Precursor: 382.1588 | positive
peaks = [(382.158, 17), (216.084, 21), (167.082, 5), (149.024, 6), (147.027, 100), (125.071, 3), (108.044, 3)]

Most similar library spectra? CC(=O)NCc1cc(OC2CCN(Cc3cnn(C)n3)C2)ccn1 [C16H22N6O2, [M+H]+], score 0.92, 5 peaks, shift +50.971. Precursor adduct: [M+H]+. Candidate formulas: C21H23N3O2S (+1.1 ppm), C18H21F2N3O4 (+4.0 ppm), C16H23F4N3OS (+4.5 ppm); 93 CHNOPSFCl formulas within 10 ppm. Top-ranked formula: C21H23N3O2S. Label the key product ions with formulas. 216.084 C13H14NS+; 167.082 C8H11N2O2+; 147.027 C9H7S+. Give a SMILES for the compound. CC(=O)NCc1cc(OC2CCN(Cc3cc4ccccc4s3)C2)ccn1. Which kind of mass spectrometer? Bruker timsTOF Pro 2. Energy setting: stepped 20/40/60 eV. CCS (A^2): 183.9.
